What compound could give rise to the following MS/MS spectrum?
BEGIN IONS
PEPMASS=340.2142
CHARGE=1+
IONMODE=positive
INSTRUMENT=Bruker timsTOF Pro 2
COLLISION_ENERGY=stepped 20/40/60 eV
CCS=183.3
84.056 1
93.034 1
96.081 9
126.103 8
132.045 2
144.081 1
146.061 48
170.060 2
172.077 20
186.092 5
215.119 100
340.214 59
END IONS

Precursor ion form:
[M+H]+
Enter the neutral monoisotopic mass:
339.2059
Give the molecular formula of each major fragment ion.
215.119 C13H15N2O+; 172.077 C11H10NO+; 146.061 C9H8NO+
From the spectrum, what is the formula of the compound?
C19H25N5O
Ring/double-bond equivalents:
10
Please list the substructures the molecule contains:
tertiary amine; benzene ring; piperidine
Identify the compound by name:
2-{1-[(5-methyl-4-propyl-4H-1,2,4-triazol-3-yl)methyl]piperidin-3-yl}-1,3-benzoxazole
Molecular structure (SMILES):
CCCn1c(C)nnc1CN1CCCC(c2nc3ccccc3o2)C1
